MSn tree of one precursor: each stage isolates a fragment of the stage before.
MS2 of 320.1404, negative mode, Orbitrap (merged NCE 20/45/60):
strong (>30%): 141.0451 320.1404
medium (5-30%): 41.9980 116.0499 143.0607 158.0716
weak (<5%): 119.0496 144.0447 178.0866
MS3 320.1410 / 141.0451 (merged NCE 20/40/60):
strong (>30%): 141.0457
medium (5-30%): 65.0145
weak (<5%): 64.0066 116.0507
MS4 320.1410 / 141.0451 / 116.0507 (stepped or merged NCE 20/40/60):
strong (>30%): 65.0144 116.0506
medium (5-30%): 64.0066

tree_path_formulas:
C19H18N3O2-, minus C10H13NO2 gives C9H5N2-
- What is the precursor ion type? [M-H]-
- Which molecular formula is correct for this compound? C19H19N3O2
- Any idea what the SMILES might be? c1cc(OC)ccc1CCC(=O)NN=Cc1c[nH]c2ccccc12
